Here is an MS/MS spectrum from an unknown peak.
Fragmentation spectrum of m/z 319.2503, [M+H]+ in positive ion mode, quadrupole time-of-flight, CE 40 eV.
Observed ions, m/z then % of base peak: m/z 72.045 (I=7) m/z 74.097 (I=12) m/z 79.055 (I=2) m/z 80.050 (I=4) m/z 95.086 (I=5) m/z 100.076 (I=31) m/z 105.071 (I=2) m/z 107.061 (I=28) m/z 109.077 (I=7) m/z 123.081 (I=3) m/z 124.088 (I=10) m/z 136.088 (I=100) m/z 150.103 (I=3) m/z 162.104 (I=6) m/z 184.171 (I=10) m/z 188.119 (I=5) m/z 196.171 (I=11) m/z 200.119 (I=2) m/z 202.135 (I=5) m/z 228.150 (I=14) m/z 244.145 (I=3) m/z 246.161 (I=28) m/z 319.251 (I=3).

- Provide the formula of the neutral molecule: C18H30N4O
- Assigned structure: CCN(CC)C(=O)CCC1CCN(c2nc(C)cnc2C)CC1
